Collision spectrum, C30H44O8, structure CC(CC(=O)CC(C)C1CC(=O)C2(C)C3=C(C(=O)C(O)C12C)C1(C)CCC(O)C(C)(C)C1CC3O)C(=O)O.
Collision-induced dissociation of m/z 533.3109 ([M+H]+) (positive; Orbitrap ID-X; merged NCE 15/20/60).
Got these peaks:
{69.0331|52 C4H5O+; 121.1007|25 C9H13+; 139.0749|25 C8H11O2+; 213.0908|17 C14H13O2+; 349.2160|25 C24H29O2+; 367.2262|20 C24H31O3+; 451.2842|44 C29H39O4+; 461.2680|35 C30H37O4+; 469.2942|20 C29H41O5+; 479.2790|52 C30H39O5+; 497.2892|100 C30H41O6+; 515.3002|98 C30H43O7+}
